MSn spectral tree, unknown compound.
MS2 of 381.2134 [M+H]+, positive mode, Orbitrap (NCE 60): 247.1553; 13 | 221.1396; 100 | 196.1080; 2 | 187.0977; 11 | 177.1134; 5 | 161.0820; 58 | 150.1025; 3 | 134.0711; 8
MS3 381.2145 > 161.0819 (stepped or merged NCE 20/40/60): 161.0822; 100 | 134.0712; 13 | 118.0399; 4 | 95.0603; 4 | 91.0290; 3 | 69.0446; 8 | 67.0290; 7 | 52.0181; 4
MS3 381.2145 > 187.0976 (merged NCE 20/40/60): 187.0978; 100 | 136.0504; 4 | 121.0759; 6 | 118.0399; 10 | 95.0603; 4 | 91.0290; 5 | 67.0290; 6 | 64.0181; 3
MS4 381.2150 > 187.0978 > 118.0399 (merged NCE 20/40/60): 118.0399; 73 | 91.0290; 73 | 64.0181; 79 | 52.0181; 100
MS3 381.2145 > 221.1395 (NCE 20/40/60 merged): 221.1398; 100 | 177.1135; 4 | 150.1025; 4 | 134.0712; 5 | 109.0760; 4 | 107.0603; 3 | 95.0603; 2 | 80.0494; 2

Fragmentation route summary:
C19H25N8O+ -(C11H16N4O)-> C8H9N4+
C19H25N8O+ -(C9H14N4O)-> C10H11N4+ -(C4H7N)-> C6H4N3+
C19H25N8O+ -(C8H8N4)-> C11H17N4O+
- Formula: C19H24N8O
- What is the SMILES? Cc1cc(N2CCOCC2)nc(N2CCN(c3ccn4nccc4n3)CC2)n1
